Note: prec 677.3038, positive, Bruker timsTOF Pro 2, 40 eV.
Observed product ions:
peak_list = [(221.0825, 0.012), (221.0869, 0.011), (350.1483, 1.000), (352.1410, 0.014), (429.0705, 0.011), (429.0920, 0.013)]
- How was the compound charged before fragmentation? [2M+Na]+
- Give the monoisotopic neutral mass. 327.1583
- MolecularFormula: C18H21N3O3
- Can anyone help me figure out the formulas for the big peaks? 350.1483 C18H21N3NaO3+
